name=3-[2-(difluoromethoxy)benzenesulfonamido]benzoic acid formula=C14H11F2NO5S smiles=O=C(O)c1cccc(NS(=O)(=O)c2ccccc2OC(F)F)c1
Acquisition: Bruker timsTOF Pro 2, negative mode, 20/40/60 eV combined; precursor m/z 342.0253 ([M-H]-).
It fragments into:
intense [above 30% of base peak]: m/z 108.021, 292.029 [C13H10NO5S-], 342.026 [C14H10F2NO5S-]
moderate [5-30%]: m/z 92.027 [C6H4O-], 93.034 [C6H5O-], 118.029 [C7H4NO-], 248.039 [C12H10NO3S-]
faint [below 5%]: m/z 136.040 [C7H6NO2-], 155.988 [C6H4O3S-], 156.996 [C6H5O3S-], 162.019
CCS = 166.6
